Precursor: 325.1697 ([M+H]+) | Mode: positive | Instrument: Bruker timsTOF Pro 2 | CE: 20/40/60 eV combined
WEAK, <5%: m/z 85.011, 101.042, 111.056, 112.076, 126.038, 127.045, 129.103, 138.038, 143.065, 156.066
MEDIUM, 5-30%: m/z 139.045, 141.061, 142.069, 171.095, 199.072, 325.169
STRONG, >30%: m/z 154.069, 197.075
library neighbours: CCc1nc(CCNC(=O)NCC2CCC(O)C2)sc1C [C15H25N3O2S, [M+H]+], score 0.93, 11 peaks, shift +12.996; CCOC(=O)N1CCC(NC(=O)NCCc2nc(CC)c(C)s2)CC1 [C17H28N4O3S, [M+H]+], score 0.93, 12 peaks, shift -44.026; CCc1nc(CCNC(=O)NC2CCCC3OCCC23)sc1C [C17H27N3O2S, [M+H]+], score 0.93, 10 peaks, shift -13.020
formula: C15H24N4O2S
fragments: 197.075 C9H13N2OS+, 171.095 C8H15N2S+, 154.069 C8H12NS+, 142.069 C7H12NS+, 141.061 C7H11NS+
smiles: CCc1nc(CCNC(=O)NC2CCC(=O)N(C)C2)sc1C
name: 3-[2-(4-ethyl-5-methyl-1,3-thiazol-2-yl)ethyl]-1-(1-methyl-6-oxopiperidin-3-yl)urea
